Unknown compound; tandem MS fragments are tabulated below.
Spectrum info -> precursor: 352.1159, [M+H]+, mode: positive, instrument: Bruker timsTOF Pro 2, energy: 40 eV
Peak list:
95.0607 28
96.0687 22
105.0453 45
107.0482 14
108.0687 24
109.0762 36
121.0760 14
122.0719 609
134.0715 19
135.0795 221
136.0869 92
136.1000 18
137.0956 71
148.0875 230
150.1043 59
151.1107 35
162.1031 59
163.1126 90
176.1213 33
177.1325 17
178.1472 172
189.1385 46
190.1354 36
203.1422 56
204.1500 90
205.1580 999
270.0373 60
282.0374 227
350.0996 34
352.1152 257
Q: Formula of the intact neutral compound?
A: C16H21N3O2S2
Q: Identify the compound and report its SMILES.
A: Cc1cc(NS(=O)(=O)c2ccsc2)cnc1N1CCCCC1C
